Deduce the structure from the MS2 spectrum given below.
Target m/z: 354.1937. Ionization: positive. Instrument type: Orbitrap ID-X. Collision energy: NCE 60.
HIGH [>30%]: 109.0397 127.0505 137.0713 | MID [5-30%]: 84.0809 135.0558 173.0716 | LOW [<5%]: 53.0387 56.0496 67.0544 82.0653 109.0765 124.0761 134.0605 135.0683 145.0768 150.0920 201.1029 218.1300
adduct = [M+H]+
precursor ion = C19H24N5O2+
fragments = 173.0716 C10H9N2O+, 137.0713 C7H9N2O+, 135.0558 C7H7N2O+, 109.0397 C5H5N2O+, 84.0809 C5H10N+, 53.0387 C4H5+
diagnostic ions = 84.0809 = tetrahydropyridinium (piperidine type)
formula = C19H23N5O2
rdbe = 11
smiles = CCn1nc(C)cc1C(=O)N1CCC(n2c(=O)[nH]c3ccccc32)CC1
